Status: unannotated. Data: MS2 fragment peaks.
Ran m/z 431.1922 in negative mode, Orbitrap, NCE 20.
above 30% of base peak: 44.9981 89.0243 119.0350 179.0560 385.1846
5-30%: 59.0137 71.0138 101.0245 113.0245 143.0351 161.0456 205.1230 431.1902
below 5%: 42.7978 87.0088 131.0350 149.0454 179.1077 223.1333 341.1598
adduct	[M+HCOO]-
precursor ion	C20H31O10-
formula	C19H30O8
rdbe	5
np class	Terpenoids > Apocarotenoids
groups	ketone, alcohol, glycoside
smiles	CC1=CC(=O)CC(C)(C)C1C=CC(CO)OC1OC(CO)C(O)C(O)C1O
